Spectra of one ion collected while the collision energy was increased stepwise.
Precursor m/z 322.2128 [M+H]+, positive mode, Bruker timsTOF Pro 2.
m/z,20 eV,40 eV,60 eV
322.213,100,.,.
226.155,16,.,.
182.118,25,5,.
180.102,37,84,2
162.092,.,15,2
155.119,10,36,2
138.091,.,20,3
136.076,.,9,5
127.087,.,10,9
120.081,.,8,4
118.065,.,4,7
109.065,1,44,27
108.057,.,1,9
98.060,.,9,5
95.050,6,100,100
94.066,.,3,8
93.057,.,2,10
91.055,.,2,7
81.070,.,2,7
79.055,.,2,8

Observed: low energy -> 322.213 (C17H28N3O3+) base peak; high energy -> 95.050 (C6H7O+) base peak.
Q: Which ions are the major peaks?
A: 226.155 C11H20N3O2+; 182.118 C10H16NO2+; 180.102 C10H14NO2+; 162.092 C10H12NO+; 155.119 C8H15N2O+; 138.091 C8H12NO+; 109.065 C7H9O+; 95.050 C6H7O+
Q: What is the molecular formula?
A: C17H27N3O3
Q: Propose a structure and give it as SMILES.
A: Cc1ccc(C2CN(CCC(=O)N3CCN(C)CC3)CCO2)o1
